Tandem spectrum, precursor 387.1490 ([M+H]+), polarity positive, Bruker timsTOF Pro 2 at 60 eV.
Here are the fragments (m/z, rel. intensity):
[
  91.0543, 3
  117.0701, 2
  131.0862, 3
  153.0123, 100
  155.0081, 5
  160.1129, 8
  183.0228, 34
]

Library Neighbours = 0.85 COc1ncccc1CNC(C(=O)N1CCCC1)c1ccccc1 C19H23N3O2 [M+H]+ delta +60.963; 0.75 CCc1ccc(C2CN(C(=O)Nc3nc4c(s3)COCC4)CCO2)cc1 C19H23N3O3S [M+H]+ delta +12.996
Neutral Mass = 386.1413
Formula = C19H22N4O3S
Precursor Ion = C19H23N4O3S+
Fragments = 160.1129 C11H14N+; 153.0123 C6H5N2OS+; 131.0862 C10H11+; 91.0543 C7H7+
Rdbe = 11
Smiles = NC(=O)C1(c2ccccc2)CCN(C(=O)Nc2nc3c(s2)COCC3)CC1
Name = 4-phenyl-N1-{4H,6H,7H-pyrano[4,3-d][1,3]thiazol-2-yl}piperidine-1,4-dicarboxamide
